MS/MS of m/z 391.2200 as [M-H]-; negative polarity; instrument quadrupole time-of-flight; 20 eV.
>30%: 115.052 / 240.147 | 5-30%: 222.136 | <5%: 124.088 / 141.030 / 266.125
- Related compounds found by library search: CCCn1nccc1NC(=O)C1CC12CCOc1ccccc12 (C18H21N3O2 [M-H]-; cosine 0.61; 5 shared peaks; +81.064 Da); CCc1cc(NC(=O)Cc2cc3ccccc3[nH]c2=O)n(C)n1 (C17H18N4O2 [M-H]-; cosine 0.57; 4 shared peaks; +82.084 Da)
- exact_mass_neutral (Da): 392.2284
- Proposed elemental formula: C17H28N8O3
- Which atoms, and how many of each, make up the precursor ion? C17H27N8O3-
- Interpreted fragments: 240.147 C10H18N5O2-, 222.136 C10H16N5O-, 115.052 C4H7N2O2-
- Substructures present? alcohol, urea, pyrazole
- Inferred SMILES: C(O)(CNC(=O)Nc1ccnn1C(C)C)CNC(=O)Nc1ccnn1C(C)C
